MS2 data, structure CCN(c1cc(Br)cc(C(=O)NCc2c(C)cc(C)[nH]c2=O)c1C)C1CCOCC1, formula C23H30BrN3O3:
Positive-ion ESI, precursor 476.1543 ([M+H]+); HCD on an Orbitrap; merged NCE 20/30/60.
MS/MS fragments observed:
67.0538 : 2 / 108.0803 : 6 / 124.0752 : 6 / 136.0752 : 100 / 240.0017 : 2 / 269.0281 : 3 / 476.1532 : 11
